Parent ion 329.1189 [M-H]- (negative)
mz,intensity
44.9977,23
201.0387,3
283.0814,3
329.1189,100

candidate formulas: C15H18N6OS (-0.3 ppm), C12H24F2N2O2S2 (+4.4 ppm), C10H13F3N10 (-4.5 ppm); 32 CHNOPSFCl formulas within 5 ppm
formula: C15H18N6OS
groups: nitrile, urea, piperidine, pyrazole
smiles: Cc1nsc(NC(=O)N2CCC(c3cnn(C)c3)CC2)c1C#N
instrument: Orbitrap ID-X
collision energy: NCE 20
